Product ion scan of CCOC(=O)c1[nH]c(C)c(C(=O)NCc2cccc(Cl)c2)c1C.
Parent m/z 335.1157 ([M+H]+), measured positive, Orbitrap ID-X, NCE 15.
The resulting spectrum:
335.1154 100 C17H20ClN2O3+
307.0843 47 C15H16ClN2O3+
289.0740 24 C15H14ClN2O2+
194.0811 7 C10H12NO3+
168.1019 24 C9H14NO2+
122.0600 2 C7H8NO+
